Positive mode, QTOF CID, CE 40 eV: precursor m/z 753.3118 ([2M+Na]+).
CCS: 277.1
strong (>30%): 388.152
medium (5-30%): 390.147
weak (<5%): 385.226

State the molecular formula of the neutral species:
C17H24ClN5O2
